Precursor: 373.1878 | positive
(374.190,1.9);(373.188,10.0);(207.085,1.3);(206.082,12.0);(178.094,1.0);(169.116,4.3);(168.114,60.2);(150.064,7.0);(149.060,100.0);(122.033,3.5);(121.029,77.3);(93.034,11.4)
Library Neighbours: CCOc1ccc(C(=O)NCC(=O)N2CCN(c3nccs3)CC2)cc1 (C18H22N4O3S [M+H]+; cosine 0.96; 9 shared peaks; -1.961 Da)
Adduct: [M+H]+
Neutral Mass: 372.1798
Formula: C19H24N4O4
Fragments: 206.082 C11H12NO3+; 168.114 C8H14N3O+; 149.060 C9H9O2+; 121.029 C7H5O2+; 93.034 C6H5O+
Smiles: c1cc(OCC)ccc1C(=O)NCC(=O)Nc1cnn(CC2CCCO2)c1
Name: 2-[(4-ethoxyphenyl)formamido]-N-{1-[(oxolan-2-yl)methyl]-1H-pyrazol-4-yl}acetamide
Instrument: Bruker timsTOF Pro 2
Collision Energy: stepped 20/40/60 eV
Ccs: 204.0
